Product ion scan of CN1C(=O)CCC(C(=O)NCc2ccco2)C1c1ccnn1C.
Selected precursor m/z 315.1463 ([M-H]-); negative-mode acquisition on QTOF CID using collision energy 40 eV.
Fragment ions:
66.0360	5	C4H4N-
81.0468	25	C4H5N2-
84.0464	30	C4H6NO-
94.0290	4	C5H4NO-
96.0455	34	C5H6NO-
112.0425	14
122.0718	5	C6H8N3-
135.0926	43	C8H11N2-
150.0565	100	C8H8NO2-
176.0708	3	C10H10NO2-
192.0662	21	C10H10NO3-
192.1112	2
